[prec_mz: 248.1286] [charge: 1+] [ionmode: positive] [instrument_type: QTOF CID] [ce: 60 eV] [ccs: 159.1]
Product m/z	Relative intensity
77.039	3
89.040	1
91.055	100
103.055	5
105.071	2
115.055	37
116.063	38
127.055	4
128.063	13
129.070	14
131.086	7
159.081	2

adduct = [M+H]+
neutral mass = 247.1208
precursor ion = C14H18NO3+
fragments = 129.070 C10H9+, 128.063 C10H8+, 116.063 C9H8+, 115.055 C9H7+, 91.055 C7H7+
diagnostic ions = 91.055 = benzyl/tropylium; 77.039 = phenyl
formula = C14H17NO3
rdbe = 7
groups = carboxylic acid; amide; benzene ring
smiles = CN(CC(=O)O)C(=O)c1ccc2c(c1)CCCC2
